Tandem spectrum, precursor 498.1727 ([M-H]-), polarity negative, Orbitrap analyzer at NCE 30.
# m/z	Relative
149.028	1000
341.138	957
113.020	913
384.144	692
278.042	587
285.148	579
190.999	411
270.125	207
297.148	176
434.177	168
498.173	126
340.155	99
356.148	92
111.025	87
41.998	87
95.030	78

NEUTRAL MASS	499.1806
FRAGMENTS	341.138 C20H21O5-, 149.028 C8H4FNO-, 113.020 C6H3F2-
DIAGNOSTIC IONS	41.998 = cyanate
FORMULA	C27H27F2NO6
RDBE	14
SMILES	CCOCc1cc(OC)c(-c2ccc(CC(NC(=O)c3c(F)cccc3F)C(=O)O)cc2)c(OC)c1
NAME	Firategrast
